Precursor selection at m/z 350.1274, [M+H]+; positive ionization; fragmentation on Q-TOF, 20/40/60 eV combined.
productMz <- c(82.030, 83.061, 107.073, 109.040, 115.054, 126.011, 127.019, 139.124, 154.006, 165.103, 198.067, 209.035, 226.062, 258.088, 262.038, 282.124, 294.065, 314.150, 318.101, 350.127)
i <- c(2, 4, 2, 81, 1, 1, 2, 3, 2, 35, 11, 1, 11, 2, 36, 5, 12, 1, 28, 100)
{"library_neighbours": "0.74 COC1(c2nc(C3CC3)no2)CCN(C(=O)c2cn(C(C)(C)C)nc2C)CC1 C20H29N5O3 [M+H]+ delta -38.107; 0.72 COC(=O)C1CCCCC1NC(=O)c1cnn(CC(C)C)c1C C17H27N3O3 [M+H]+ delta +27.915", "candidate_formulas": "C17H20ClN3O3 (+2.3 ppm), C12H25F2NO4S2 (+2.3 ppm), C11H22ClF2N3O5 (-4.2 ppm), C10H23NO12 (-5.4 ppm); 81 CHNOPSFCl formulas within 10 ppm", "formula": "C17H20ClN3O3", "groups": "ester; amide; methoxy; benzene ring; pyrazole; aryl chloride", "smiles": "COC(=O)c1cccc(NC(=O)c2cnn(CC(C)C)c2C)c1Cl"}
